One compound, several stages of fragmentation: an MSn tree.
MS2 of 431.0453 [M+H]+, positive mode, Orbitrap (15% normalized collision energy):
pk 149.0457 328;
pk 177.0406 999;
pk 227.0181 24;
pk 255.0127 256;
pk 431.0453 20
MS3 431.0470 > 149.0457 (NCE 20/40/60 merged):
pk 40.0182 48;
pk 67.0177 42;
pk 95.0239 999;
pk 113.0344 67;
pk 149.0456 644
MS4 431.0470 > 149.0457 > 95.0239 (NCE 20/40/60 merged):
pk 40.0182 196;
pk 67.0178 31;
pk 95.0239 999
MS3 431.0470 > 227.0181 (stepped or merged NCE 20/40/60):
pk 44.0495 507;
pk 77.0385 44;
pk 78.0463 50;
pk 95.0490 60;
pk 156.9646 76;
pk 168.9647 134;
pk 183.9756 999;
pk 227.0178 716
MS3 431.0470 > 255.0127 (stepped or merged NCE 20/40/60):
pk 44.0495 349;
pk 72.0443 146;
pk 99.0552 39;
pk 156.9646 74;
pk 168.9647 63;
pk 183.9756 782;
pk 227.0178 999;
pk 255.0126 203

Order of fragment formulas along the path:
C17H16BrN6O3+ -(C11H11BrN2O2)-> C6H5N4O+ -(C2H2N2)-> C4H3N2O+
C17H16BrN6O3+ -(C8H4N4O3)-> C9H12BrN2+
C17H16BrN6O3+ -(C7H4N4O2)-> C10H12BrN2O+
{"formula": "C17H15BrN6O3", "smiles": "O=C1NCCN(C(=O)Cn2ncn3nccc3c2=O)C1c1ccccc1Br"}
